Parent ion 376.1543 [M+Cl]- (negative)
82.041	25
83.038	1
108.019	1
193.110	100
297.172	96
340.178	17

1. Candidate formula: C18H23N5O2
2. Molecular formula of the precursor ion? C18H23ClN5O2-
3. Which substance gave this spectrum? N3-[1-(2-phenylethyl)-1H-pyrazol-5-yl]piperidine-1,3-dicarboxamide
4. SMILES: NC(=O)N1CCCC(C(=O)Nc2ccnn2CCc2ccccc2)C1
5. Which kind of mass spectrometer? Bruker timsTOF Pro 2
6. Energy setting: stepped 20/40/60 eV
7. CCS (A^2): 187.8
